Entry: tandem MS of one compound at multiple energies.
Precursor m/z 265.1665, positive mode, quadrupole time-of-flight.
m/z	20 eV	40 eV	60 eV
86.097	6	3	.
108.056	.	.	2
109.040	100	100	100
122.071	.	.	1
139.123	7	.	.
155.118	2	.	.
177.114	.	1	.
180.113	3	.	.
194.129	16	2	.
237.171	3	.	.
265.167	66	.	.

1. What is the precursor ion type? [M+H]+
2. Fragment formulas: 194.129 C10H16N3O+; 109.040 C5H5N2O+
3. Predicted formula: C13H20N4O2
4. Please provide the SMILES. CC1C(C)N(C(=O)c2ccn(C)n2)C(C)C(=O)N1C
5. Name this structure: 1,3,5,6-tetramethyl-4-(1-methyl-1H-pyrazole-3-carbonyl)piperazin-2-one
